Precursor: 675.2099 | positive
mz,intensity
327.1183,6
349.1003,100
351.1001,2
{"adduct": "[2M+Na]+", "formula": "C15H19FN2O3S", "precursor_ion": "C30H38F2N4NaO6S2+", "instrument": "Bruker timsTOF Pro 2", "collision_energy": "40 eV", "ccs": "252.5"}
